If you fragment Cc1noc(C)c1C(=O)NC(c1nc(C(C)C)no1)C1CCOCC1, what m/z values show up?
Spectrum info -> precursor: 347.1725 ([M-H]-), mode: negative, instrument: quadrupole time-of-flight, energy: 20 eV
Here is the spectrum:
139.0505 (Intensität 0.14)  149.0359 (Intensität 0.09)  183.0766 (Intensität 0.07)  235.1084 (Intensität 0.16)  235.1146 (Intensität 0.12)  261.0893 (Intensität 0.41)  278.1151 (Intensität 0.10)  347.1719 (Intensität 1.00)
